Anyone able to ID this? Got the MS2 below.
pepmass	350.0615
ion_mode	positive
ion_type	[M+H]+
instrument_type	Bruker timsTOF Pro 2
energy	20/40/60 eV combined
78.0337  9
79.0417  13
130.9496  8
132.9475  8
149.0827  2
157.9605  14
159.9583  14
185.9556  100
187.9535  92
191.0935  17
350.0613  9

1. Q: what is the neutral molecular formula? C14H16BrN5O
2. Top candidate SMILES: Cn1cc(Br)cc1C(=O)N1CCN(c2ncccn2)CC1
